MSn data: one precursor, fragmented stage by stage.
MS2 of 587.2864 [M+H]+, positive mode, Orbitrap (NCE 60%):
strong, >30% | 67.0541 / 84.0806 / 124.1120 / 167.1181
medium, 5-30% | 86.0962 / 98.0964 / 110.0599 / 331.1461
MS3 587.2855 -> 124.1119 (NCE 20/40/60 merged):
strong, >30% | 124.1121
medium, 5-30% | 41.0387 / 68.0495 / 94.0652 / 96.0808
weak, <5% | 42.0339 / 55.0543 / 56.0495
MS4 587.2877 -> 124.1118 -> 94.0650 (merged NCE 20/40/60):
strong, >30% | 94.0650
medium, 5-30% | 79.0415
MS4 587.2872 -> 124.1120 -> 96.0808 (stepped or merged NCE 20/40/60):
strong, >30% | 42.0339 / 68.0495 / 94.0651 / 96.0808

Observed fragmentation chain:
C33H39N4O6+ -(C25H25N3O6)-> C8H14N+ -(C2H6)-> C6H8N+
C33H39N4O6+ -(C25H25N3O6)-> C8H14N+ -(C2H4)-> C6H10N+
FORMULA	C33H38N4O6
CLASS	Camptothecins
NP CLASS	Alkaloids > Tryptophan alkaloids > Pyrroloquinoline alkaloids
SMILES	c12c(nc3ccc(OC(=O)N4CCC(N5CCCCC5)CC4)cc3c1CC)-c1cc3c(c(=O)n1C2)COC(=O)C3(O)CC
NAME	irinotecan
REPORTED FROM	Taiwanofungus camphoratus, Glycyrrhiza glabra
